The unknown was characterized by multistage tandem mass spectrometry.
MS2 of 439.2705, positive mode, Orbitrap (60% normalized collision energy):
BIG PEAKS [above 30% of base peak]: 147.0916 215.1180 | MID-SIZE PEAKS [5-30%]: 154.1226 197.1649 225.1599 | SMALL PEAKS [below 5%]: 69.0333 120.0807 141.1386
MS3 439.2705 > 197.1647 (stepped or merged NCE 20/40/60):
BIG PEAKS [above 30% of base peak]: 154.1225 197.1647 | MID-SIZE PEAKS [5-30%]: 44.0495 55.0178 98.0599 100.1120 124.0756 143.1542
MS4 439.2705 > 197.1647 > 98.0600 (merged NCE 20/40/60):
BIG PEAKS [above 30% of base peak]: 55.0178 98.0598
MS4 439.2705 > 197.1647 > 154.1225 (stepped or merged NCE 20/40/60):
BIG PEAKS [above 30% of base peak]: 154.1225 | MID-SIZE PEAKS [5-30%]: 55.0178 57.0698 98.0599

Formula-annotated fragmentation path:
C25H35N4O3+ -(C14H14N2O2)-> C11H21N2O+ -(C6H13N)-> C5H8NO+
C25H35N4O3+ -(C14H14N2O2)-> C11H21N2O+ -(C2H5N)-> C9H16NO+
{"adduct": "[M+H]+", "formula": "C25H34N4O3", "smiles": "CCCCN1CCN(C(=O)C2CC(=O)N(c3ccc4c(c3)CCN4C(=O)C3CC3)C2)CC1", "name": "4-(4-BUTYLPIPERAZINE-1-CARBONYL)-1-(1-CYCLOPROPANECARBONYL-2,3-DIHYDRO-1H-INDOL-5-YL)PYRROLIDIN-2-ONE"}
